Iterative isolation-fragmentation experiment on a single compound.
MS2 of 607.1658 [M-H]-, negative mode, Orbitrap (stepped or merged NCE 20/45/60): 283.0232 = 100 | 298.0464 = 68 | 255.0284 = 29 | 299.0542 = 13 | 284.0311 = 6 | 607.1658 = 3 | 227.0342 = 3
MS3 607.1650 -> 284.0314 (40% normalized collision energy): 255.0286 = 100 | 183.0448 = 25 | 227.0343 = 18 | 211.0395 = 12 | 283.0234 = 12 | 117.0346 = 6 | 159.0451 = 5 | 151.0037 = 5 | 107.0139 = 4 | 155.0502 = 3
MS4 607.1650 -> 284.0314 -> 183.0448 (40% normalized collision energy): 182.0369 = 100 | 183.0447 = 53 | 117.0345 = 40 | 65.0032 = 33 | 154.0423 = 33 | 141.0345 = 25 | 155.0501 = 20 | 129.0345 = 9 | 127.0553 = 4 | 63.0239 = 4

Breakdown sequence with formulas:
C28H31O15- -(C13H23O9)-> C15H8O6-
Formula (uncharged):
C28H32O15
Class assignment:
Flavonoid glycosides
SMILES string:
OC1C(Oc2cc(O)c3c(=O)c(OC4OC(CO)C(O)C(O)C4O)c(-c4ccc(OC)cc4)oc3c2)OC(C)C(O)C1O
